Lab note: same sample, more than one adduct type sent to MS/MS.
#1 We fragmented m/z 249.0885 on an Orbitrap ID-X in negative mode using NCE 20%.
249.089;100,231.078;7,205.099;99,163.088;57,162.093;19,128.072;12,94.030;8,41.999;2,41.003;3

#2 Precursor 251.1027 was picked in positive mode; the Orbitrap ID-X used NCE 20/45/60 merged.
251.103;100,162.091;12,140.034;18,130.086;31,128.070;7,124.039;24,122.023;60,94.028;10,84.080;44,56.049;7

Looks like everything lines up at 250.0958 from 249.0885 as [M-H]-, 250.0954 from 251.1027 as [M+H]+ neutral.
Question: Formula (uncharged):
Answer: C12H14N2O4
Question: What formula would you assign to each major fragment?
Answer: from the [M-H]- precursor, 231.078 C12H11N2O3-, 205.099 C11H13N2O2-, 163.088 C9H11N2O-, 128.072 C6H10NO2-, 94.030 C5H4NO-
Question: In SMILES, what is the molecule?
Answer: O=C(O)C1CCCCN1C(=O)c1ccc(=O)[nH]c1
